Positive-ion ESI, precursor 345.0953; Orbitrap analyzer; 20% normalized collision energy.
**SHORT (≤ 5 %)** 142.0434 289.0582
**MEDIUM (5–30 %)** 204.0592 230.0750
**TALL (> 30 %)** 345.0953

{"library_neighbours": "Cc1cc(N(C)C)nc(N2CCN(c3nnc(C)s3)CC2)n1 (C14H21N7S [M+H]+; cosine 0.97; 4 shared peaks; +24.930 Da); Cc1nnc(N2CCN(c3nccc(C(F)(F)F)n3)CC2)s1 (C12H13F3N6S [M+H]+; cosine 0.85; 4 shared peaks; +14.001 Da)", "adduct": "[M+H]+", "formula": "C15H16N6S2", "rdbe": "11", "smiles": "Cc1nnc(N2CCN(c3ccc(-c4cccs4)nn3)CC2)s1"}
